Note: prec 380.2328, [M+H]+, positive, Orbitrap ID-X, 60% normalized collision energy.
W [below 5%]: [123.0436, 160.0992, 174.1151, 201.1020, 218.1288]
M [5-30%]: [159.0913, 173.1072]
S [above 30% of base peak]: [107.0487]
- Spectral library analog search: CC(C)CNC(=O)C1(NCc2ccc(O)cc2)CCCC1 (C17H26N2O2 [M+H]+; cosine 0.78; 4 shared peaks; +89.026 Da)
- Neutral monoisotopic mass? 379.2260
- Formulas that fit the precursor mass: C15H33N5O4S (+0.5 ppm), C23H29N3O2 (-1.2 ppm), C18H29F4N3O (+2.2 ppm), C16H29N9S (-3.0 ppm), C17H34ClN3O4 (+4.6 ppm); 17 CHNOPSFCl formulas within 5 ppm
- From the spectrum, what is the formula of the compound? C23H29N3O2
- Key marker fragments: 107.0487 = hydroxybenzyl
- SMILES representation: O(CCCC)c1ccc(CNC(=O)CCc2ccc3nc(CC)[nH]c3c2)cc1
- Compound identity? N-[(4-BUTOXYPHENYL)METHYL]-3-(2-ETHYL-1H-1,3-BENZODIAZOL-5-YL)PROPANAMIDE
